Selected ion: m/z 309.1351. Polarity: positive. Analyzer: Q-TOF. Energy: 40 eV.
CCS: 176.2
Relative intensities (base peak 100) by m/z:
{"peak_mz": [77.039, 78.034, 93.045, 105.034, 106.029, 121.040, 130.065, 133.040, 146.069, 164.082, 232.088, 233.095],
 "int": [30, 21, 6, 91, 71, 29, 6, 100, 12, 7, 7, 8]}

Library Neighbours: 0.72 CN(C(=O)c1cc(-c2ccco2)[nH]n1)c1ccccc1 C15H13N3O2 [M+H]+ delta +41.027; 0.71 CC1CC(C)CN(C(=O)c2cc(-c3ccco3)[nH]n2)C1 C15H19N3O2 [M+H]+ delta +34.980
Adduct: [M+H]+
Neutral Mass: 308.1273
Candidate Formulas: C17H16N4O2 (+1.6 ppm), C12H22FN2O4P (-7.5 ppm), C10H21FN6S2 (+8.1 ppm), C10H21N4O5P (+9.3 ppm), C14H26ClO3P (-9.7 ppm); 35 CHNOPSFCl formulas within 10 ppm
Formula: C17H16N4O2
Precursor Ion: C17H17N4O2+
Fragments: 232.088 C15H10N3+, 164.082 C8H10N3O+, 133.040 C7H5N2O+, 121.040 C6H5N2O+, 106.029 C6H4NO+, 93.045 C5H5N2+, 78.034 C5H4N+, 77.039 C6H5+
Name: N-methyl-2-{[(5-phenyl-1,2-oxazol-3-yl)methyl]amino}pyridine-3-carboxamide
Smiles: CNC(=O)c1cccnc1NCc1cc(-c2ccccc2)on1
